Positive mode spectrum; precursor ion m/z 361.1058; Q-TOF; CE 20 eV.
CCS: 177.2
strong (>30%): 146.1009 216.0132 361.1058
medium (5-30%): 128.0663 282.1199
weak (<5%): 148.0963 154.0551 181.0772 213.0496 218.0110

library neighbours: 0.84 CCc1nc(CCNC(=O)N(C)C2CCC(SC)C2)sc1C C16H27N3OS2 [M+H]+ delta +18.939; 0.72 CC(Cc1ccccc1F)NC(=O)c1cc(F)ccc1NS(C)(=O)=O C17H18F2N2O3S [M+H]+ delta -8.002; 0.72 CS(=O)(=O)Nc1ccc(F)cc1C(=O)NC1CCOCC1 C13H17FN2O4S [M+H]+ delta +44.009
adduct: [M+H]+
neutral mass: 360.0978
candidate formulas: C15H21FN2O3S2 (+2.1 ppm), C15H21O8P (+3.1 ppm), C13H13ClN10O (+6.4 ppm), C10H20N2O12 (-8.6 ppm); 121 CHNOPSFCl formulas within 10 ppm
formula: C15H21FN2O3S2
fragments: 282.1199 C14H19FN2OS+, 216.0132 C8H7FNO3S+, 181.0772 C9H10FN2O+, 146.1009 C7H16NS+, 128.0663 C7H12S+
smiles: CC(C)C1CN(C(=O)c2cc(F)ccc2NS(C)(=O)=O)CCS1
